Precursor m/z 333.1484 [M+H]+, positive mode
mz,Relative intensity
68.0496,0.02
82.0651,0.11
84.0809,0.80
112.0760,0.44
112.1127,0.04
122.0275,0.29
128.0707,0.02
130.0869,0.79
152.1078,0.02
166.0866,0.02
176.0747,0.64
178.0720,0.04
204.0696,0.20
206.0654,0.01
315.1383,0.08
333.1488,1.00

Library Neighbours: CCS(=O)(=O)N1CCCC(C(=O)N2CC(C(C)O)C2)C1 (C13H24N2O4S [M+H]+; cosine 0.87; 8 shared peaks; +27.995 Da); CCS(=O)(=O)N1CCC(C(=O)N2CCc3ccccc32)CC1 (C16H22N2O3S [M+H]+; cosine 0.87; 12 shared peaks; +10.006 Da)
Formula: C14H24N2O5S
Smiles: CCS(=O)(=O)N1CCC(C(=O)N2CCCC(C(=O)O)C2)CC1
Instrument: Bruker timsTOF Pro 2
Collision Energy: stepped 20/40/60 eV
Ccs: 171.1
